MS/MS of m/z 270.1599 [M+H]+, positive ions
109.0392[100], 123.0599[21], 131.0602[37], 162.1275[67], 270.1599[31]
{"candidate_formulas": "C16H19N3O (-0.7 ppm), C8H23N5O3S (+1.7 ppm), C11H19F4N3 (+4.1 ppm); 5 CHNOPSFCl formulas within 5 ppm", "formula": "C16H19N3O", "smiles": "Cc1[nH]ncc1C(=O)N1CCC(c2ccccc2)CC1", "instrument": "Orbitrap ID-X", "collision_energy": "30% (normalized)"}
